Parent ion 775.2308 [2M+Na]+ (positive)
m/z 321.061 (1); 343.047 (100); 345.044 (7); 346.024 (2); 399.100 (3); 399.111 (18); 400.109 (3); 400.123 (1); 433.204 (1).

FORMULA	C17H20N4O4S
SMILES	CNS(=O)(=O)c1ccc(C(=O)Nc2nc3ccccc3n2C(C)(C)C)o1
NAME	N-(1-tert-butyl-1H-1,3-benzodiazol-2-yl)-5-(methylsulfamoyl)furan-2-carboxamide
INSTRUMENT	Bruker timsTOF Pro 2
COLLISION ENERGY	60 eV
CCS	275.6
